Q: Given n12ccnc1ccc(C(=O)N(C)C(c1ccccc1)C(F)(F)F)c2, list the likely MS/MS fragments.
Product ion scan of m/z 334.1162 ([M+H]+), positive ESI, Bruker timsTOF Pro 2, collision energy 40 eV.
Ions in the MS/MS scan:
**BIG PEAKS (over 30%)** 118.0532
**MID-SIZE PEAKS (5 to 30%)** 334.1168 [C17H15F3N3O+],175.0739,174.0667 [C9H8N3O+],147.0570 [C8H7N2O+]
**SMALL PEAKS (up to 5%)** 117.0452 [C7H5N2+]
Ion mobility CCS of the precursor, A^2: 177.0
